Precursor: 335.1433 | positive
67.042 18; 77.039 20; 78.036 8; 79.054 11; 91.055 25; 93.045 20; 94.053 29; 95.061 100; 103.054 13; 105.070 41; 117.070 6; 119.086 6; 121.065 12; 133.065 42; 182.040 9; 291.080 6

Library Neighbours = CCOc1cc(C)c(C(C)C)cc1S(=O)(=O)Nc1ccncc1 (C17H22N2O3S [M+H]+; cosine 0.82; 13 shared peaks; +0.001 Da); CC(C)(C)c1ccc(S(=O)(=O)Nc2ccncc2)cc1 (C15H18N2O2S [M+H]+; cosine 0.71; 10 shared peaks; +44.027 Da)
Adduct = [M+H]+
Candidate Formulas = C17H22N2O3S (+2.7 ppm), C15H19FN6S (-4.7 ppm), C13H26F3O2PS (+5.1 ppm); 62 CHNOPSFCl formulas within 10 ppm
Formula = C17H22N2O3S
Diagnostic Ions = 77.039 = phenyl
Smiles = CCOc1ccc(C(C)(C)C)cc1S(=O)(=O)Nc1ccncc1
Instrument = Bruker timsTOF Pro 2
Collision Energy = 60 eV
Ccs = 185.7
